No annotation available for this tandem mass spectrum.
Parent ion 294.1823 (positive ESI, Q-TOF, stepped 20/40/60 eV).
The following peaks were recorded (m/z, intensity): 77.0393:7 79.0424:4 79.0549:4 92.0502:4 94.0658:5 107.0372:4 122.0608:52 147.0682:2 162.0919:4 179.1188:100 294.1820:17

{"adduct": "[M+H]+", "formula": "C15H23N3O3", "smiles": "CCC(NCc1cccc(OC)n1)C(=O)N1CCOCC1"}
